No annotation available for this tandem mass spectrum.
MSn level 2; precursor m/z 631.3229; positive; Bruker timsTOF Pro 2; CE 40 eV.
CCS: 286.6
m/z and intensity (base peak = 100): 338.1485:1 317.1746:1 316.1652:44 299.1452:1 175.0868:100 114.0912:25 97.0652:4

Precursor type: [2M+H]+. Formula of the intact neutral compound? C17H21N3O3. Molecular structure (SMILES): Cc1ccc(NC(=O)C(N)C2CCOCC2)cc1-c1ncco1.
